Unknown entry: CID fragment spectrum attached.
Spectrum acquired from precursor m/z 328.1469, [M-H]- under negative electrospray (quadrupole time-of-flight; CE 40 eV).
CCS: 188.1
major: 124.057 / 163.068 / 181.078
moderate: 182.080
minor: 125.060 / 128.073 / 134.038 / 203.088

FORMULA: C18H20FN3O2
SMILES: Cc1ccc(CNC(=O)NCC(=O)Nc2ccc(F)cc2C)cc1
